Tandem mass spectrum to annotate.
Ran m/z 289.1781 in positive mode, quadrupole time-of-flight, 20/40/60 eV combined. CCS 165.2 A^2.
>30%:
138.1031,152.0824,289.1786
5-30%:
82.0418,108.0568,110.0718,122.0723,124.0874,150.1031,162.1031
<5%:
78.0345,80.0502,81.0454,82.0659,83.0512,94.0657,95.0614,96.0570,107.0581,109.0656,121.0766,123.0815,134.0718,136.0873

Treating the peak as [M+H]+ leaves a neutral of 289.1781 - 1.0073 = 288.1708 Da.
We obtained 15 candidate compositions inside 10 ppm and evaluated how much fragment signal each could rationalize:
C11H21FN6O2 -0.6 ppm, 90%
C12H25N4O2P -2.4 ppm, 90%
C14H20N6O +3.3 ppm, 95%
C18H24O3 -6.0 ppm, 89%
Given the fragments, C14H20N6O is the most plausible formula (+3.3 ppm; RDBE 8).
Reading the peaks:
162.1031 C9H12N3+, loss of C5H9N3O
152.0824 C7H10N3O+, loss of C7H11N3
138.1031 C7H12N3+, loss of C7H9N3O
124.0874 C6H10N3+, loss of C8H11N3O
110.0718 C5H8N3+, loss of C9H13N3O
Assigned: N,4,6-trimethyl-N-{[(2S,3S)-3-(1H-1,2,4-triazol-5-yl)oxolan-2-yl]methyl}pyrimidin-2-amine / C14H20N6O / Cc1cc(C)nc(N(C)CC2OCCC2c2ncn[nH]2)n1
